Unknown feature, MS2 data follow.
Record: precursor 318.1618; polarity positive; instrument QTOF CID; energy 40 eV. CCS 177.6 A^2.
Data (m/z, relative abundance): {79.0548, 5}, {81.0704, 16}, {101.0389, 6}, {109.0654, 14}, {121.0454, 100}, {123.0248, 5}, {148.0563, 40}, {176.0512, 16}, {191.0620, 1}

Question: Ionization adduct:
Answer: [M+H]+
Question: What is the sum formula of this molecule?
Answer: C17H20FN3O2
Question: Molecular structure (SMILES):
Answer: NC(=O)C1CCCCC1NCc1coc(-c2cccc(F)c2)n1
